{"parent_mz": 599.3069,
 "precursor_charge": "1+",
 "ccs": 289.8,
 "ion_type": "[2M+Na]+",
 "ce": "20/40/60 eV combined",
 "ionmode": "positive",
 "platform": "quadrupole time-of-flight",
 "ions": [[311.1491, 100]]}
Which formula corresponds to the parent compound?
C15H20N4O2
